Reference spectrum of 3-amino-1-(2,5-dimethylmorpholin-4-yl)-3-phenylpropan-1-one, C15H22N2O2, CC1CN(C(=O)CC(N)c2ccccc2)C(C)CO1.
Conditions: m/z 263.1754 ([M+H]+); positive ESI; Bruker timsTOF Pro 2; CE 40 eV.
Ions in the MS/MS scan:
High [30-100%] at m/z 84.045,106.066.
Mid [5-30%] at m/z 79.055,103.055,114.093,116.108,131.050,142.087.
Low [0-5%] at m/z 77.040,91.055,96.081.
